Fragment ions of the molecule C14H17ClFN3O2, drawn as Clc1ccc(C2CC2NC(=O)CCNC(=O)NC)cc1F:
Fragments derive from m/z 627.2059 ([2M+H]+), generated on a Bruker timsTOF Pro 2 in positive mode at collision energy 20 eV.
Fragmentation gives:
strong (>30%): 314.1066 [C14H18ClFN3O2+]
medium (5-30%): 257.0849 [C12H15ClFN2O+]
weak (<5%): 188.0455 129.0645 [C5H9N2O2+]
CCS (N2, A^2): 243.4
